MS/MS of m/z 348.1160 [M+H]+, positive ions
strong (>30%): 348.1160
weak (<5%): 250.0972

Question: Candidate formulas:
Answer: C20H17N3OS (-1.5 ppm), C12H16ClF2N7O (+4.1 ppm), C11H25NO7S2 (+4.3 ppm), C11H26ClN3O3S2 (-4.9 ppm), C11H17F4N3O5 (-4.9 ppm); 41 CHNOPSFCl formulas within 5 ppm
Question: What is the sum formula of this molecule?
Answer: C20H17N3OS
Question: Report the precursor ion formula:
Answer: C20H18N3OS+
Question: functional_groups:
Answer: amide; benzene ring; thiophene; imidazole
Question: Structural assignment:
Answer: Cc1ccc2nc(-c3ccc(NC(=O)Cc4cccs4)cc3)[nH]c2c1
Question: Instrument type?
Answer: Orbitrap ID-X
Question: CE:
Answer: 20% (normalized)
